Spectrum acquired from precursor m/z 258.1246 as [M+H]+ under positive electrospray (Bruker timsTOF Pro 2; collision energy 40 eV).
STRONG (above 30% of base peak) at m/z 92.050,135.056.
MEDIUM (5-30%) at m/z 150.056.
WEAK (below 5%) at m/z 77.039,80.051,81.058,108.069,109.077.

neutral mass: 257.1164
candidate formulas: C14H15N3O2 (+3.5 ppm), C9H21FNO4P (-7.4 ppm), C9H15F4N3O (+8.6 ppm), C7H12FN9O (+9.5 ppm); 17 CHNOPSFCl formulas within 10 ppm
formula: C14H15N3O2
groups: amide, pyridine
smiles: Cc1cccc(NC(=O)c2noc3c2CCCC3)n1
